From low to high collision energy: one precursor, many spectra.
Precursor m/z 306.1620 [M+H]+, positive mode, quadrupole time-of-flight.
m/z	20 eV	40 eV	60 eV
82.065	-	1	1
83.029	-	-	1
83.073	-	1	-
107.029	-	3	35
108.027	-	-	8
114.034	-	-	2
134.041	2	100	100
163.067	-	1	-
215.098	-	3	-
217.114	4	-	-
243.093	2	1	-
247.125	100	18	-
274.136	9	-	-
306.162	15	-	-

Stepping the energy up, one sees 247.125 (C14H16FN2O+) lose its lead to 134.041 (C8H5FN+).
1. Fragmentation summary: 247.125 C14H16FN2O+, 134.041 C8H5FN+, 107.029 C7H4F+
2. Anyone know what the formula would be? C16H20FN3O2
3. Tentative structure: CNC(=O)C1(COC)CCCN1Cc1ccc(F)c(C#N)c1
